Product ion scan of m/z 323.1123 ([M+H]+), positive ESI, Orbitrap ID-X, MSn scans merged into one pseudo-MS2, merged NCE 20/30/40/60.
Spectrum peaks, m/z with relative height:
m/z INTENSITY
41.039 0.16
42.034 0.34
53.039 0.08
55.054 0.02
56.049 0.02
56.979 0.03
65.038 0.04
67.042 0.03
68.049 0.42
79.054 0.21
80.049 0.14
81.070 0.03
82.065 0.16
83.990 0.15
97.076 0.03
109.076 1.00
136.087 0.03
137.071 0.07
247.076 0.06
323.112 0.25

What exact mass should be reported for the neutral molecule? 322.1053. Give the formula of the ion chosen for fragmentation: C12H15F4N4O2+. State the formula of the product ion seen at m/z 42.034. C2H4N+. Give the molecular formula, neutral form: C12H14F4N4O2. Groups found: amide; alcohol; pyrazole. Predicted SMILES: Cc1cc(C)n(CC(=O)N2N=C(C(F)F)CC2(O)C(F)F)n1. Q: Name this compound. 3,5-bis(difluoromethyl)-1-[(3,5-dimethyl-1H-pyrazol-1-yl)acetyl]-4,5-dihydro-1H-pyrazol-5-ol.
